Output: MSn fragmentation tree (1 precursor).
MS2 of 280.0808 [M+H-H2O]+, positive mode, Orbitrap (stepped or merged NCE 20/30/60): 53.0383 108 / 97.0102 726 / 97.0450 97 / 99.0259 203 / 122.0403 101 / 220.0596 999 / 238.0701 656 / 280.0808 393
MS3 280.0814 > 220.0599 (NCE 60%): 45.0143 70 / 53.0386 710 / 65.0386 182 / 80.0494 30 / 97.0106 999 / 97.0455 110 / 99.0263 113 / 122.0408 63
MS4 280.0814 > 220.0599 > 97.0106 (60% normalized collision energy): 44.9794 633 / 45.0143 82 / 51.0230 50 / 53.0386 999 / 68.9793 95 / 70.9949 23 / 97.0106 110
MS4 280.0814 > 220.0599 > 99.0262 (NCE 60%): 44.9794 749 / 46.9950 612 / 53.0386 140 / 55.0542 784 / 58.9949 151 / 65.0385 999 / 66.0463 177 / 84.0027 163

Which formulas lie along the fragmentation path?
C12H15BNO4S+ -(C2H4O2)-> C10H11BNO2S+ -(C5H6BNO2)-> C5H5S+
C12H15BNO4S+ -(C2H4O2)-> C10H11BNO2S+ -(C5H4BNO2)-> C5H7S+
{"formula": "C12H16BNO5S", "smiles": "O=C(O)CC1CCC(NC(=O)Cc2cccs2)B(O)O1", "name": "Vaborbactam"}
